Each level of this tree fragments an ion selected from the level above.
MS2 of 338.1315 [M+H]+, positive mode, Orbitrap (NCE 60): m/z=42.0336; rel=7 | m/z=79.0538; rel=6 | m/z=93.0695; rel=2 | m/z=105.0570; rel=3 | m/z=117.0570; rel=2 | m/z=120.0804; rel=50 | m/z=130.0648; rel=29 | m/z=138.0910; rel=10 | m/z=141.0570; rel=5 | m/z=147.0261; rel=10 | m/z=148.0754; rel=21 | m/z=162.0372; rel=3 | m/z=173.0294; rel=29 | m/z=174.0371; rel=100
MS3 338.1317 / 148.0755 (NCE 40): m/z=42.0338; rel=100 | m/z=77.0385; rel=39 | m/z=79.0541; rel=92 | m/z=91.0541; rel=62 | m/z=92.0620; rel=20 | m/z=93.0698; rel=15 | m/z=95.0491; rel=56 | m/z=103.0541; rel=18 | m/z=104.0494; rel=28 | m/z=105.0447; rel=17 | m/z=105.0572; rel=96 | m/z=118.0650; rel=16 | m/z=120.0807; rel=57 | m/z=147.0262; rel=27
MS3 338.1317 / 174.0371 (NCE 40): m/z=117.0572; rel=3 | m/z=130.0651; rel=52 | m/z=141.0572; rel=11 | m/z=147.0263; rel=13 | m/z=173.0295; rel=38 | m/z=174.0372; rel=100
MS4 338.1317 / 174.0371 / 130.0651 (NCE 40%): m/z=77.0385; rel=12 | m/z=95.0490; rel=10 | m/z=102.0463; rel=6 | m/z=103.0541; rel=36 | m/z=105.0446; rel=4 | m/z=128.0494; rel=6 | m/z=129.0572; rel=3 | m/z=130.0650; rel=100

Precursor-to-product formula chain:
C19H20N3OS+, minus C10H10N2S gives C9H10NO+
C19H20N3OS+, minus C9H12N2O gives C10H8NS+, minus CS gives C9H8N+
{"formula": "C19H19N3OS", "smiles": "CN(C)c1cccc(C(=O)NCc2cccnc2-c2cccs2)c1"}
